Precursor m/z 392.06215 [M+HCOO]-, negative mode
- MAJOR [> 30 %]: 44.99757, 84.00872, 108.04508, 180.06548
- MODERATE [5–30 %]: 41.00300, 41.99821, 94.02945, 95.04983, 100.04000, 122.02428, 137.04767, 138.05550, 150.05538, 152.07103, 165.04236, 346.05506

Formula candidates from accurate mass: C10H14FN7O2S2 (+1.5 ppm), C17H17NO3S2 (-3.0 ppm), C9H10F5N5O4 (-3.9 ppm), C7H13ClF3N9S (-4.5 ppm); 51 CHNOPSFCl formulas within 5 ppm
Chemical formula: C17H17NO3S2
DBE: 10
Best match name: N-(2-{[2,2'-bithiophene]-5-yl}-2-hydroxyethyl)-2,5-dimethylfuran-3-carboxamide
Which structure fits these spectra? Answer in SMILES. Cc1cc(C(=O)NCC(O)c2ccc(-c3cccs3)s2)c(C)o1
Which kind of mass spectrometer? Orbitrap ID-X, MSn scans merged into one pseudo-MS2
Collision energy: stepped or merged NCE 15/20/40/60
